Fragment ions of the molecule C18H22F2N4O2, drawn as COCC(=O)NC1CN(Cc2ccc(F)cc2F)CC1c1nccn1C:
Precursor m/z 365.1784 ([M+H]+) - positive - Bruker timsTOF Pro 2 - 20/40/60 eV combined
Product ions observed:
# BIG PEAKS
121.0765, 127.0358, 365.1790
# MID-SIZE PEAKS
135.0922, 210.1241, 276.1314
# SMALL PEAKS
83.0611, 106.0531, 109.0765, 136.0887, 148.0875, 222.1240
Collision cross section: 185.1
